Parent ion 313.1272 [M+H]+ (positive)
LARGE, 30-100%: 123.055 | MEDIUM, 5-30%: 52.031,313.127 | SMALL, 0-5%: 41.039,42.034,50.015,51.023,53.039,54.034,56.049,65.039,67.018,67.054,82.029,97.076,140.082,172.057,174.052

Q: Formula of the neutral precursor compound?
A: C14H15F3N4O
Q: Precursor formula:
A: C14H16F3N4O+
Q: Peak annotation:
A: 123.055 C6H7N2O+, 56.049 C3H6N+
Q: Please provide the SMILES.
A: n1cc(C(=O)NC(C)c2ccc(C(F)(F)F)nc2)c(C)n1C
Q: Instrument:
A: Orbitrap ID-X, MSn scans merged into one pseudo-MS2
Q: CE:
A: stepped or merged NCE 20/30/40/60
